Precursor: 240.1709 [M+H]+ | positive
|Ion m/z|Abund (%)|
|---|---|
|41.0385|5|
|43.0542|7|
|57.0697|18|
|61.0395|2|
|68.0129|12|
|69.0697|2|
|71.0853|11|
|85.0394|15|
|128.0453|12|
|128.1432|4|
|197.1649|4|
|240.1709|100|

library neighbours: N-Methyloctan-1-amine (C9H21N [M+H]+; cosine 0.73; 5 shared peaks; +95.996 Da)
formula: C12H21N3O2
precursor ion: C12H22N3O2+
fragments: 128.0453 C4H6N3O2+, 85.0394 C3H5N2O+, 57.0697 C4H9+
rdbe: 4
smiles: CCCCCCCCNc1cc(=O)[nH]c(=O)[nH]1
instrument: Orbitrap ID-X
collision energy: NCE 20/45/60 merged
